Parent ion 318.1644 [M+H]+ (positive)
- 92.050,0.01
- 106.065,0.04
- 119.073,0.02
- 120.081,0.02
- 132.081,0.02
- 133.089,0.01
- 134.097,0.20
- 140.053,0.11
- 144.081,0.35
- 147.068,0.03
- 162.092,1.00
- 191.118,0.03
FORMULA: C17H23N3OS
FRAGMENTS: 162.092 C10H12NO+; 144.081 C10H10N+; 134.097 C9H12N+
RDBE: 8
SMILES: CCc1cnc(CCNC(=O)c2ccc(C)nc2C(C)C)s1
INSTRUMENT: Bruker timsTOF Pro 2
COLLISION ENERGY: 40 eV
CCS: 183.1
